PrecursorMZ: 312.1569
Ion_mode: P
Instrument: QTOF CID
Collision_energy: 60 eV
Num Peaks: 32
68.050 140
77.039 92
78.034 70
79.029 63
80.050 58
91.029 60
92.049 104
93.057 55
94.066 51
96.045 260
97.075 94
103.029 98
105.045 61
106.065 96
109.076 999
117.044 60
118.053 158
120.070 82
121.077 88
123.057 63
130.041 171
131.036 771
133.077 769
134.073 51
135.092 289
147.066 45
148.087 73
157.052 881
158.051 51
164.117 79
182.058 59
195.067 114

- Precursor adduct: [M+H]+
- Proposed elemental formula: C15H17N7O
- In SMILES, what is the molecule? Cc1c(C2C(Nc3ccc(C#N)nn3)CC(=O)N2C)cnn1C
